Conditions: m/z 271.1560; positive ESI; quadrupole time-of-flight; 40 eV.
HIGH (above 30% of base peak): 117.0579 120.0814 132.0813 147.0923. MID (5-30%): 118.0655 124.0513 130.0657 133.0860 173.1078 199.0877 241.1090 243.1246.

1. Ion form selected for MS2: [M+H]+
2. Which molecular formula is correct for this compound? C15H18N4O
3. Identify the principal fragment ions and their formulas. 132.0813 C9H10N+, 120.0814 C8H10N+, 117.0579 C8H7N+
4. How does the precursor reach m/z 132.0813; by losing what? C6H9N3O
5. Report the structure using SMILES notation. CCOc1cc(N2CCC(c3ccccn3)C2)ncn1
6. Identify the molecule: 4-ethoxy-6-[3-(pyridin-2-yl)pyrrolidin-1-yl]pyrimidine
